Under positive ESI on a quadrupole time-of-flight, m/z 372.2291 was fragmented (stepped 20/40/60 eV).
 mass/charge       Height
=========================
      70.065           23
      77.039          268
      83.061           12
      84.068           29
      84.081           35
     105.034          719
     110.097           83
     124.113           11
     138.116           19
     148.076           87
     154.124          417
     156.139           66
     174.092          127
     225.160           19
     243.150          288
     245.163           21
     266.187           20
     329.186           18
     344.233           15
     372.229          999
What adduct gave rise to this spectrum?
[M+H]+
Identify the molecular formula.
C21H29N3O3
Please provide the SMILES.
C1(N2CCCC(N3CCN(C(=O)c4ccccc4)CC3)C2=O)CCOCC1
